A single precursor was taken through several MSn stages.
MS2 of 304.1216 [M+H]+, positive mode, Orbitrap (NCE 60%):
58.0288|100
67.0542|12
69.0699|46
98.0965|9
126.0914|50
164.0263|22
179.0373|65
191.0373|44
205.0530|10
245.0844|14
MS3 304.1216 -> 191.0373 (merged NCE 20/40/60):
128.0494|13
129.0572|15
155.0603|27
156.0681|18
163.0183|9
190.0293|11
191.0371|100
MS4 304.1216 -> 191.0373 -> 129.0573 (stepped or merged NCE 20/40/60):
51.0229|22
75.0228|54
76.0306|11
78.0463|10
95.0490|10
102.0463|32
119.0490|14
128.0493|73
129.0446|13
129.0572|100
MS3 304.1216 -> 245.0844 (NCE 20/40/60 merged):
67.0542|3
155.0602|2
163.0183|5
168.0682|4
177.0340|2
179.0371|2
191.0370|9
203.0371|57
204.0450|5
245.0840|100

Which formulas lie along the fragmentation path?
C16H19ClN3O+ -(C6H11NO)-> C10H8ClN2+ -(CHClN)-> C9H7N+
C16H19ClN3O+ -(C2H5NO)-> C14H14ClN2+
Q: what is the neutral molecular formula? C16H18ClN3O
Which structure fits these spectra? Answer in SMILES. CNC(=O)C1CCN(c2ccnc3c(Cl)cccc23)CC1
